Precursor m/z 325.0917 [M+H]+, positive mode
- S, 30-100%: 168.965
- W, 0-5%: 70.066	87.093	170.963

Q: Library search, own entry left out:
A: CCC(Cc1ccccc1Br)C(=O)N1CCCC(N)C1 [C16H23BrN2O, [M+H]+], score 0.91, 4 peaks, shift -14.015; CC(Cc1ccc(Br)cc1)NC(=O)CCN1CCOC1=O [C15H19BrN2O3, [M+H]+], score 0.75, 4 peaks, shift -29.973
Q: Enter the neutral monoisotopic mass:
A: 324.0837
Q: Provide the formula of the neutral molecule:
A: C15H21BrN2O
Q: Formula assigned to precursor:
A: C15H22BrN2O+
Q: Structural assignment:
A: CCC(Cc1ccccc1Br)C(=O)N1CCC(N)C1
Q: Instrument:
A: Bruker timsTOF Pro 2
Q: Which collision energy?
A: 40 eV
